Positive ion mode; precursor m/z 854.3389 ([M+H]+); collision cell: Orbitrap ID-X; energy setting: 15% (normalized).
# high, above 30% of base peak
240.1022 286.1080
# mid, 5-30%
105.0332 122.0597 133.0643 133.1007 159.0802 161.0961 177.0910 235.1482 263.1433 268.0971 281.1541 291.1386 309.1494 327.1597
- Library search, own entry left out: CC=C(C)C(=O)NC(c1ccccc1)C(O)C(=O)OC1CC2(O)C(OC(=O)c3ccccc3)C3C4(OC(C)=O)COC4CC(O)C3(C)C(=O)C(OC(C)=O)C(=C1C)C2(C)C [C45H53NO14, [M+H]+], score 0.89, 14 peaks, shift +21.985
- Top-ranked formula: C47H51NO14
- Can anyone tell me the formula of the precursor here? C47H52NO14+
